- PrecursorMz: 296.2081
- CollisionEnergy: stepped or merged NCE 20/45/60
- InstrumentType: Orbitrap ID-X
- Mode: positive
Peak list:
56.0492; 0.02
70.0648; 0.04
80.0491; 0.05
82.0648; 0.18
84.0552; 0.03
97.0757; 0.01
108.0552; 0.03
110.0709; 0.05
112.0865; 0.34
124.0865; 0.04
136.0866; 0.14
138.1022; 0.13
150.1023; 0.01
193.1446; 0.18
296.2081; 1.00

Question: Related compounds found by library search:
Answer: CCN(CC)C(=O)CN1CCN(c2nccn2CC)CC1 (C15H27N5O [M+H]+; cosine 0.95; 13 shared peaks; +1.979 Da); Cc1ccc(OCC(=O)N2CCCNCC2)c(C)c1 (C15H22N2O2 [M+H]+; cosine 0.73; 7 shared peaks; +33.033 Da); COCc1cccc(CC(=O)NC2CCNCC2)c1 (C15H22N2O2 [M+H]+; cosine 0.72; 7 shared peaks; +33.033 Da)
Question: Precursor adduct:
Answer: [M+H]+
Question: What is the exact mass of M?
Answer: 295.2008
Question: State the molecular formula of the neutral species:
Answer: C14H25N5O2
Question: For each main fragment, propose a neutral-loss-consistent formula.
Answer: 193.1446 C10H17N4+; 112.0865 C5H10N3+; 82.0648 C5H8N+
Question: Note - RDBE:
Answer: 5
Question: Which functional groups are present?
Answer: amide, methoxy, tertiary amine, piperazine, imidazole
Question: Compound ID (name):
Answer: 2-(4-(1-ethyl-1H-imidazol-2-yl)piperazin-1-yl)-N-(2-methoxyethyl)acetamide
Question: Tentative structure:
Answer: CCn1ccnc1N1CCN(CC(=O)NCCOC)CC1
